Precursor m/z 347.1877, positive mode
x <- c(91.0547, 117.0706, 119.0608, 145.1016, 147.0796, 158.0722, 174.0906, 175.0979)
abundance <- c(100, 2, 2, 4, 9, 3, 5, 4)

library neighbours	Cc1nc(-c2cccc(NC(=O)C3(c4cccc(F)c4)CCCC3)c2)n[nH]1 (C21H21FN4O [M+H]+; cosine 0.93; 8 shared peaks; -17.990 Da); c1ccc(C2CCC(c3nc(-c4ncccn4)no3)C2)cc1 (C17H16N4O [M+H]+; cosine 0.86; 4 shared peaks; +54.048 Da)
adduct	[M+H]+
neutral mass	346.1794
formula	C21H22N4O
fragments	175.0979 C9H11N4+, 174.0906 C11H12NO+, 147.0796 C10H11O+, 145.1016 C11H13+, 91.0547 C7H7+
groups	amide; benzene ring
smiles	C1CCCC1(C(=O)Nc1cccc(-c2n[nH]c(C)n2)c1)c1ccccc1
instrument	Bruker timsTOF Pro 2
collision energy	60 eV
ccs	193.4
